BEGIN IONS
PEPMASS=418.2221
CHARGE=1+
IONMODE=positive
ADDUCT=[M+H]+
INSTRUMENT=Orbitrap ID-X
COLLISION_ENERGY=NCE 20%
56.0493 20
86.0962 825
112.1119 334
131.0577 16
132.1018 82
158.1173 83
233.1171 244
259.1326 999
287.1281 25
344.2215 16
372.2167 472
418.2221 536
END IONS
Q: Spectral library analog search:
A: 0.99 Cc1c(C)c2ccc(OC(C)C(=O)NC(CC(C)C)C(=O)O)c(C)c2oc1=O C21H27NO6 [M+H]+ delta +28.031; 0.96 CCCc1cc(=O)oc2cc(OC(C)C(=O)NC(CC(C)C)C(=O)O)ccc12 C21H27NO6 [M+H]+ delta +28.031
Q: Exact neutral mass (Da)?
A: 417.2151
Q: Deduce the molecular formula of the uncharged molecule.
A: C23H31NO6
Q: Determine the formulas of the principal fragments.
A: 372.2167 C22H30NO4+, 259.1326 C16H19O3+, 86.0962 C5H12N+
Q: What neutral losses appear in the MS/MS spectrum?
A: CH2O2 (formic acid (or H2O + CO)) to 372.2167
Q: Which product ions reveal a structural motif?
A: 86.0962 = leucine/isoleucine immonium
Q: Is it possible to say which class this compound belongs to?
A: Carboxylic acids and derivatives
Q: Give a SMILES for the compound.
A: CCCCc1cc(=O)oc2c(C)c(OC(C)C(=O)NC(CC(C)C)C(=O)O)ccc12
Q: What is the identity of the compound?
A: EiM07-16987
